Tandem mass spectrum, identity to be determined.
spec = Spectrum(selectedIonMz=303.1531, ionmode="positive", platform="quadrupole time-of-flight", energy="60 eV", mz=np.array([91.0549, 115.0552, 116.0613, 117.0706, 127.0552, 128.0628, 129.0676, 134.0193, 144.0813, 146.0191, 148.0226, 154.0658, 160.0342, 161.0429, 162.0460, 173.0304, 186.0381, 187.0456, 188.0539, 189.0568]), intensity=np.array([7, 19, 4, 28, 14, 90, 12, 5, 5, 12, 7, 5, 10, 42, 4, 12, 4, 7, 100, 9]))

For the [M+H]+ case the neutral comes to 303.1531 - 1.0073 = 302.1458 Da.
Q: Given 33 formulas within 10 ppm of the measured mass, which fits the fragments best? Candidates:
C17H22N2OS +1.8 ppm, 90%
C9H18N8O4 +2.4 ppm, 57%
C7H20F2N8OS +3.1 ppm, 53%
C10H19FN8S +6.9 ppm, 86%
The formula C17H22N2OS best accounts for the observed fragments, at +1.8 ppm and RDBE 8.
So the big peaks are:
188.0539 C11H10NS+, loss of C6H13NO
128.0628 C10H8+, loss of C7H15N2OS
127.0552 C10H7+, loss of C7H16N2OS
117.0706 C9H9+, loss of C8H14N2OS
115.0552 C9H7+, loss of C8H16N2OS
Annotation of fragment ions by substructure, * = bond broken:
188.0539 *Cc1ccc(-c2scnc2C)cc1
Final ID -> Cc1ncsc1-c1ccc(CN2CCCC(C)(O)C2)cc1 | C17H22N2OS
